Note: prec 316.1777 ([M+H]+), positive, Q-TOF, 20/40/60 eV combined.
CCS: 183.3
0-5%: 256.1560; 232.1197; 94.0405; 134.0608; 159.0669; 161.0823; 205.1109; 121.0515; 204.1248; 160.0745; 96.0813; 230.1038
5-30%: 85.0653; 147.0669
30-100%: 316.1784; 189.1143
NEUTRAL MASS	315.1695
FORMULA	C16H21N5O2
GROUPS	methoxy; aniline nitrogen; pyrimidine
SMILES	COC(c1nc(-c2cnc(C3CCCC3)nc2N)no1)C1CC1
